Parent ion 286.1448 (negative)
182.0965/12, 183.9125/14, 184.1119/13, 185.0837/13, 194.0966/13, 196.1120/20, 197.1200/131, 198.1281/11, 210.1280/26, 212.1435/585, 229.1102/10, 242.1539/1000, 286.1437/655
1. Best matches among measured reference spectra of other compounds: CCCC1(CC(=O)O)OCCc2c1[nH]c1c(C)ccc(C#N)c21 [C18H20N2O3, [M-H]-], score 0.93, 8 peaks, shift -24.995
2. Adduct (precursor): [M-H]-
3. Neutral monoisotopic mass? 287.1521
4. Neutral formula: C17H21NO3
5. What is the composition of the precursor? C17H20NO3-
6. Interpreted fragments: 242.1539 C16H20NO-, 212.1435 C15H18N-
7. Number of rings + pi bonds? 8
8. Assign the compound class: Indoles and derivatives / Indolyl carboxylic acids and derivatives
9. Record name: etodolac
10. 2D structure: CCc1cccc2c3c([nH]c12)C(CC)(CC(=O)O)OCC3
11. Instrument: Orbitrap ID-X
12. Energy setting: stepped or merged NCE 20/30/60
